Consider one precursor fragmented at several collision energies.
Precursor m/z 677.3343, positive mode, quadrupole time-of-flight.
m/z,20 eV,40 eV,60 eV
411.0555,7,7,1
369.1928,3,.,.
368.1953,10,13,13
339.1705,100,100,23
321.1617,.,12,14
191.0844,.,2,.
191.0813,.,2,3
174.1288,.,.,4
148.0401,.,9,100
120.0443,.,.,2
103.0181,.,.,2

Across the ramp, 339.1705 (C20H23N2O3+) is the base peak at the low end and 148.0401 (C8H6NO2+) at the high end.
{"adduct": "[2M+H]+", "fragments": "339.1705 C20H23N2O3+; 321.1617 C20H21N2O2+; 148.0401 C8H6NO2+", "formula": "C20H22N2O3", "smiles": "NC(=O)c1ccc(C(=O)N2CCC(c3ccccc3)C(CO)C2)cc1"}
